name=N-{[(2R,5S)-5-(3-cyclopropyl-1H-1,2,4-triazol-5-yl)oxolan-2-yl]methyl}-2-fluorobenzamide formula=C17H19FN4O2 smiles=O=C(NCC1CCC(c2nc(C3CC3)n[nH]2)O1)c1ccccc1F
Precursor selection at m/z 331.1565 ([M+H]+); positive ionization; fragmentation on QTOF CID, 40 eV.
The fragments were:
strong (>30%): 123.0249 174.1034
medium (5-30%): 95.0303 138.0672 148.0881 162.1035 192.1143
weak (<5%): 92.0507 107.0613 136.0878 150.1032 164.1194
